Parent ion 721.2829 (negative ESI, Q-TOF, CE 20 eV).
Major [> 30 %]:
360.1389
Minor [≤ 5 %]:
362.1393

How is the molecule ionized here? [2M-H]-
Formula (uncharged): C18H23N3O3S
